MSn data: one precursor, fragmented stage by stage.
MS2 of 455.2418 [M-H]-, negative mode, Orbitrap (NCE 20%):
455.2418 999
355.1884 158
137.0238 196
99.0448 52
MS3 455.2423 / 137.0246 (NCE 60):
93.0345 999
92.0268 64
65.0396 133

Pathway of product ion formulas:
C27H35O6-, minus C20H30O3 gives C7H5O3-
Formula: C27H36O6
Np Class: Terpenoids; Sesquiterpenoids
Smiles: C(C)(C)C1(O)CCC2(C)C(OC(=O)C(C)=CC)C=C(C)CC(OC(=O)c3ccc(O)cc3)C21
